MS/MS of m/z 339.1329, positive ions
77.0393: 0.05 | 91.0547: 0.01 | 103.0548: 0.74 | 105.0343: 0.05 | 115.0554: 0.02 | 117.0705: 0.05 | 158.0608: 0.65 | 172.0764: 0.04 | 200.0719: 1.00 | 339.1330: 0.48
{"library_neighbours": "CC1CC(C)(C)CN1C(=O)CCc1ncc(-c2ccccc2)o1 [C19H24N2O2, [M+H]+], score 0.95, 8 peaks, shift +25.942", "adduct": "[M+H]+", "neutral_mass": "338.1242", "formula": "C17H17F3N2O2", "smiles": "c1(-c2ccccc2)cnc(CCC(=O)N(CC=C)CC(F)(F)F)o1", "instrument": "Bruker timsTOF Pro 2", "collision_energy": "20/40/60 eV combined", "ccs": "177.2"}
